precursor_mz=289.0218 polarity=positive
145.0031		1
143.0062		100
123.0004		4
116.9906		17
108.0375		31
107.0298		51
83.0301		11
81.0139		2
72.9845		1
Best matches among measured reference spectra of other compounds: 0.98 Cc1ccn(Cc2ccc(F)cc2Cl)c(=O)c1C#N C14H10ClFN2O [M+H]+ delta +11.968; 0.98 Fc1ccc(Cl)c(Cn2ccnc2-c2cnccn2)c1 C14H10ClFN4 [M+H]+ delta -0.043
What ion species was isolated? [M+H]+
Monoisotopic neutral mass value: 288.0136
Determine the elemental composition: C11H10ClFN2O2S
Assign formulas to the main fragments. 143.0062 C7H5ClF+, 108.0375 C7H5F+, 107.0298 C7H4F+
Compound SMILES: CS(=O)(=O)c1nccn1Cc1cc(Cl)ccc1F
Substance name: 1-[(5-chloro-2-fluorophenyl)methyl]-2-methanesulfonyl-1H-imidazole
Instrument: Bruker timsTOF Pro 2
Collision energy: 60 eV
CCS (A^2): 157.8
